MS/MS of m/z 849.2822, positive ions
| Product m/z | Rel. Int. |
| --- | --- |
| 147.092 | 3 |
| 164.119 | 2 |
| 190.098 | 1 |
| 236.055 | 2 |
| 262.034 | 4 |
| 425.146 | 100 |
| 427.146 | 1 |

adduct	[2M+H]+
formula	C22H21FN4O2S
smiles	Cc1cc(NC(=O)c2cccc(F)c2)sc1C(=O)NCCc1cnc(C2CC2)nc1
instrument	Bruker timsTOF Pro 2
collision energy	20/40/60 eV combined
ccs	275.0
